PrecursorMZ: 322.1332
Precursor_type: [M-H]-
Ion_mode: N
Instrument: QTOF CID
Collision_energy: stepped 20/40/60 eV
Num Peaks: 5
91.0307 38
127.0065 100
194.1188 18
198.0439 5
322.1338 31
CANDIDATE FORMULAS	C9H21F4N5OS (+0.6 ppm), C13H25NO6S (+0.7 ppm), C16H22ClN3O2 (+1.3 ppm), C12H18ClN9 (+9.6 ppm); 36 CHNOPSFCl formulas within 10 ppm
FORMULA	C16H22ClN3O2
FRAGMENTS	194.1188 C11H16NO2-, 127.0065 C5H4ClN2-, 91.0307 C5H3N2-
GROUPS	amide, pyridine, aryl chloride
SMILES	CC(NC(=O)CC1CCCCC1)C(=O)Nc1ncccc1Cl
